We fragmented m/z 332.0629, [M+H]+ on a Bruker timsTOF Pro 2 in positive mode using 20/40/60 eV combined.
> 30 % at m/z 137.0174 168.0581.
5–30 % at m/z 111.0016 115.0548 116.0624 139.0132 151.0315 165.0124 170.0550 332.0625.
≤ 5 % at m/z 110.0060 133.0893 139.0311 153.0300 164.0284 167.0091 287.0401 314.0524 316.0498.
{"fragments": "314.0524 C16H13ClN3S+, 168.0581 C9H11ClN+, 165.0124 C7H5N2OS+, 151.0315 C9H8Cl+, 137.0174 C6H5N2S+, 116.0624 C9H8+, 115.0548 C9H7+", "formula": "C16H14ClN3OS", "groups": "amide, benzene ring, imidazole, thiazole, aryl chloride", "smiles": "O=C(Cc1cn2ccsc2n1)NC1(c2ccc(Cl)cc2)CC1", "name": "N-[1-(4-chlorophenyl)cyclopropyl]-2-{imidazo[2,1-b][1,3]thiazol-6-yl}acetamide"}
